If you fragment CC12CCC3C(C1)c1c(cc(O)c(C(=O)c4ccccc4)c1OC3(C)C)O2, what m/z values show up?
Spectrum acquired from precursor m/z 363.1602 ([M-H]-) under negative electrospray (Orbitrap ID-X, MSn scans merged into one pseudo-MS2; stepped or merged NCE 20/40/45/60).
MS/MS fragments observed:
41.0031=15(C2HO-) 49.0082=44 75.0239=7(C6H3-) 89.0396=10(C7H5-) 93.0345=9 117.0346=91 121.0295=7 131.0138=8 145.0294=88 175.0034=13 189.0189=100 223.0757=11(C15H11O2-) 225.0550=8(C14H9O3-) 226.0628=20(C14H10O3-) 253.0494=34 254.0573=9 267.0649=44 281.0802=7(C17H13O4-) 293.0803=13(C18H13O4-) 363.1577=58(C23H23O4-)
